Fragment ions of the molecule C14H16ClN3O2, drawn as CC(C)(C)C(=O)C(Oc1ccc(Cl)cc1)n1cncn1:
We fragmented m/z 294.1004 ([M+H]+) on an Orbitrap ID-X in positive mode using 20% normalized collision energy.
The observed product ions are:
High: 197.0729 / 69.0698 | Mid: 294.1012 / 141.0103 / 129.0101 / 115.0753 / 57.0698 | Low: 225.0682 / 155.0258 / 43.0179 / 41.0386
